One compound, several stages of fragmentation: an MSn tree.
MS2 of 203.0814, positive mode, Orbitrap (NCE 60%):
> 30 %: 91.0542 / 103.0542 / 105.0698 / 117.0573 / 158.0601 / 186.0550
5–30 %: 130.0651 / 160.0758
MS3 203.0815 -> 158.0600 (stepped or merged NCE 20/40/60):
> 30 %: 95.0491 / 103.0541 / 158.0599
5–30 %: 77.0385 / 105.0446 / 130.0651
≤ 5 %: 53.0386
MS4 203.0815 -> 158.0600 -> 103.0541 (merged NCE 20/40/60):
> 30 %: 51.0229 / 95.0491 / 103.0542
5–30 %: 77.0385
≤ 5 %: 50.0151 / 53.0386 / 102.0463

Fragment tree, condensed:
C11H11N2O2+ -(CH3NO)-> C10H8NO+ -(C2HNO)-> C8H7+
Adduct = [M+H]+
Formula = C11H10N2O2
Smiles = Cc1cccc(Oc2cnc(=O)[nH]c2)c1
Name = Tolimidone
